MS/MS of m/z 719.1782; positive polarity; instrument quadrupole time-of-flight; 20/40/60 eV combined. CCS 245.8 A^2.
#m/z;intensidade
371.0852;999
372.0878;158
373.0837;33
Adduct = [2M+Na]+
Neutral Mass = 348.0944
Formula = C17H17FN2O3S
Precursor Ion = C34H34F2N4NaO6S2+
